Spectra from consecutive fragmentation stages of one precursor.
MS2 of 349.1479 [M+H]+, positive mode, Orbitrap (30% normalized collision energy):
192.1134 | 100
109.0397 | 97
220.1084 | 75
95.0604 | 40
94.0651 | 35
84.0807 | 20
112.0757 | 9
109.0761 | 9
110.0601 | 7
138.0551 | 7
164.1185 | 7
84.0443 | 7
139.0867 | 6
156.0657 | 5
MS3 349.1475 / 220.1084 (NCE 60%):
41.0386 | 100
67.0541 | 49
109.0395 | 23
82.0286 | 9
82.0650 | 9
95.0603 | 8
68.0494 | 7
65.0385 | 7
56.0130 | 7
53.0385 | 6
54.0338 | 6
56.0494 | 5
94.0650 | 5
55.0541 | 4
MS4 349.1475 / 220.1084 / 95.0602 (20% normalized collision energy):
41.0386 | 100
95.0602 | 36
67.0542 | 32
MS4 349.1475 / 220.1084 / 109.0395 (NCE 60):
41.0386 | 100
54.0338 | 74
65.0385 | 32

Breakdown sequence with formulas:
C17H19F2N4O2+, minus C6H5F2N gives C11H14N3O2+, minus C6H7NO2 gives C5H7N2+
C17H19F2N4O2+, minus C6H5F2N gives C11H14N3O2+, minus C6H9NO gives C5H5N2O+
1. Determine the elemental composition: C17H18F2N4O2
2. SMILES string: O=C(Nc1cc(F)ccc1F)N1CCCC(c2nc(C3CC3)no2)C1
3. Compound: 3-(3-cyclopropyl-1,2,4-oxadiazol-5-yl)-N-(2,5-difluorophenyl)piperidine-1-carboxamide
